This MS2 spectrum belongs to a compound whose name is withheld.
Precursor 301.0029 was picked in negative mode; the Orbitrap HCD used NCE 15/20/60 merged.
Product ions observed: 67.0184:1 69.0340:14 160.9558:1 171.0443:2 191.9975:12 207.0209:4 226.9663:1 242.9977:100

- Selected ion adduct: [M-H]-
- Determine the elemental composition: C13H12Cl2O4
- Can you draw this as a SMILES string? C=C(CC)C(=O)c1ccc(OCC(=O)O)c(Cl)c1Cl
- Identity: Ethacrynic acid
